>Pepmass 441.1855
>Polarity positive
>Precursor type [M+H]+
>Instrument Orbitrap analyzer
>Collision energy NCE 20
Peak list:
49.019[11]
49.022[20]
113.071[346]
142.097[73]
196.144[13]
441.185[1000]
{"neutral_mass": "440.1779", "formula": "C24H26ClFN4O", "fragments": "142.097 C6H12N3O+; 113.071 C5H9N2O+", "groups": "tertiary amine, urea, benzene ring, indole, piperidine, aryl fluoride, aryl chloride", "smiles": "O=C1NCCN1CCN1CCC(c2cn(-c3ccc(F)cc3)c3ccc(Cl)cc23)CC1", "name": "Sertindole"}
